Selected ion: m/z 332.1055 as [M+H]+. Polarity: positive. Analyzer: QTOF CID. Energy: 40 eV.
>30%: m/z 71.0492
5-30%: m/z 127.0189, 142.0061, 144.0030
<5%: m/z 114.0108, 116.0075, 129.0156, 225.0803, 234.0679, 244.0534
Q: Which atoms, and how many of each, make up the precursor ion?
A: C18H19ClNO3+
Q: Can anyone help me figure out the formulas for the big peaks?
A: 142.0061 C6H5ClNO+; 114.0108 C5H5ClN+; 71.0492 C4H7O+
Q: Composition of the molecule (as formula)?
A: C18H18ClNO3
Q: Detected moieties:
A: amide; benzene ring; aryl chloride
Q: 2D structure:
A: Cc1cccc(Oc2ccc(Cl)cc2NC(=O)C2CCCO2)c1
Q: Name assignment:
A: N-[5-chloro-2-(3-methylphenoxy)phenyl]oxolane-2-carboxamide
